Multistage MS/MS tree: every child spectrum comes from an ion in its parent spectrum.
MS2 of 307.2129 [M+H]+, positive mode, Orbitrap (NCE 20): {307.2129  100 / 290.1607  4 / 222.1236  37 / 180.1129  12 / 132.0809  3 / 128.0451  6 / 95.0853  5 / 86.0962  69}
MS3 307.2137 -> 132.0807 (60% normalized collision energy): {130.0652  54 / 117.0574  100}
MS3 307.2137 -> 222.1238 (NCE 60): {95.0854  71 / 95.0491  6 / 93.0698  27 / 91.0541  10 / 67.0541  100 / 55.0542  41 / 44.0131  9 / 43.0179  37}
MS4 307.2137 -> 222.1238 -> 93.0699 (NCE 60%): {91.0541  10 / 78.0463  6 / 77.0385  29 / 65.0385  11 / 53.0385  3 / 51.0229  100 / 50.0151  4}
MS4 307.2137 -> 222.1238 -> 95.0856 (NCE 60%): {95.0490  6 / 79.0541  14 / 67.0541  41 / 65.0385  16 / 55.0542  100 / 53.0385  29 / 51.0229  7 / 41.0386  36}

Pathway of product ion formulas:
C16H27N4O2+ -(C5H11N)-> C11H16N3O2+ -(C4H7N3O2)-> C7H9+
C16H27N4O2+ -(C5H11N)-> C11H16N3O2+ -(C4H5N3O2)-> C7H11+
Question: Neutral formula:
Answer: C16H26N4O2
Question: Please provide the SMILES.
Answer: Cc1nc(C(=O)NCC2(N3CCCCC3)CCCCC2)no1
